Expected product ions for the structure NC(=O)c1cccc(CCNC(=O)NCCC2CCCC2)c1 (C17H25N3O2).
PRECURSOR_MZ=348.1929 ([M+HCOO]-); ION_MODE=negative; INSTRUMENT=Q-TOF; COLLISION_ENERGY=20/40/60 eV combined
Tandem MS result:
s (> 30 %)	146.0610 302.1867 348.1935
m (5–30 %)	155.1178
Collision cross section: 183.4
